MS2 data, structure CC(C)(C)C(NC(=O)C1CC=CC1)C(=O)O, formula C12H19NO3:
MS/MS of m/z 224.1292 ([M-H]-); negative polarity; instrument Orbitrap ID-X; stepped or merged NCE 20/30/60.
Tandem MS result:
small peaks [up to 5%]: 178.1230 [C11H16NO-] | mid-size peaks [5 to 30%]: 180.1387 [C11H18NO-] 65.0394 [C5H5-] | big peaks [over 30%]: 224.1283 [C12H18NO3-] 130.0868 [C6H12NO2-]
